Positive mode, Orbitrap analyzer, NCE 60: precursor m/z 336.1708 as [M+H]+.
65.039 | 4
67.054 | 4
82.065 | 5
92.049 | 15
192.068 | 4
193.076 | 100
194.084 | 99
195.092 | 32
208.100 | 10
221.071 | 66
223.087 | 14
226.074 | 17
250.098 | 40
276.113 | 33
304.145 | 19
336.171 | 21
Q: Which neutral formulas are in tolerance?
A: C20H21N3O2 (+0.4 ppm), C13H21N9S (-1.6 ppm), C15H22ClN7 (+3.0 ppm); 18 CHNOPSFCl formulas within 5 ppm
Q: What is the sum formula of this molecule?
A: C20H21N3O2
Q: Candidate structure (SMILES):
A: COC1CCCN(C(=O)c2ccc(-n3cnc4ccccc43)cc2)C1
